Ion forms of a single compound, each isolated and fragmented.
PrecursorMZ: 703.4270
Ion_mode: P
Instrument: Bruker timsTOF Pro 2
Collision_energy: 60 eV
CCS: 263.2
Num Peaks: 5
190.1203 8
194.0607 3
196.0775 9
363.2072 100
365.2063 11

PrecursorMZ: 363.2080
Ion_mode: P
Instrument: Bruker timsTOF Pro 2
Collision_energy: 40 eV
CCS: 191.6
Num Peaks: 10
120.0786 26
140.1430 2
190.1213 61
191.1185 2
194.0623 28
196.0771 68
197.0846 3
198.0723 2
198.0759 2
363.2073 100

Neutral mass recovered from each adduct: 340.2189 from 703.4270 as [2M+Na]+; 340.2188 from 363.2080 as [M+Na]+.
{"formula": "C18H32N2O2S", "fragments": "from the [2M+Na]+ precursor, 363.2072 C18H32N2NaO2S+, 196.0775 C8H15NNaOS+, 194.0607 C8H13NNaOS+, 190.1203 C10H17NNaO+", "smiles": "CC1CCN(C(=O)CSC(C)(C)C(=O)N2CCC(C)C2C)C1C", "name": "1-(2,3-dimethylpyrrolidin-1-yl)-2-{[2-(2,3-dimethylpyrrolidin-1-yl)-2-oxoethyl]sulfanyl}-2-methylpropan-1-one"}
